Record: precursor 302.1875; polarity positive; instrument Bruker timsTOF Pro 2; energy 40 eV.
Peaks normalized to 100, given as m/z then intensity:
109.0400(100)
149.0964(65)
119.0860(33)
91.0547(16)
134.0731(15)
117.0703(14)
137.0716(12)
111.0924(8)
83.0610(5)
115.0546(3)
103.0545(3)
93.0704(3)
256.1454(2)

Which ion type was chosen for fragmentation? [M+H]+
Parent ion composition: C17H24N3O2+
Composition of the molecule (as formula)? C17H23N3O2
Hydrogen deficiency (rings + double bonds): 8
Which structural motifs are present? amide, methoxy, benzene ring, pyrazole
Can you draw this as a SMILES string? CCn1nc(C)cc1C(=O)NCCc1ccc(C)c(OC)c1
Name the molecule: 1-ethyl-N-[2-(3-methoxy-4-methylphenyl)ethyl]-3-methyl-1H-pyrazole-5-carboxamide
